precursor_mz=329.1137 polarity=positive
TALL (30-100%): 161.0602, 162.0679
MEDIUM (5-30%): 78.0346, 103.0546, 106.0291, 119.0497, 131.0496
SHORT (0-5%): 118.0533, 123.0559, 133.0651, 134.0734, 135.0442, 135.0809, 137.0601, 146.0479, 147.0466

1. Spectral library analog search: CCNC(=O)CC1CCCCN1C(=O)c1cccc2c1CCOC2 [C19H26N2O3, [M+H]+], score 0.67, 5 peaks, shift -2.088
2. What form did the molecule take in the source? [M+H]+
3. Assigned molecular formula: C17H16N2O5
4. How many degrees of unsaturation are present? 11
5. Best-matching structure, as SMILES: COc1cccc2c1OCC(NC(=O)c1ccc(C(=O)O)nc1)C2
6. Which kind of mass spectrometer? Bruker timsTOF Pro 2
7. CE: 40 eV
8. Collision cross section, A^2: 183.6
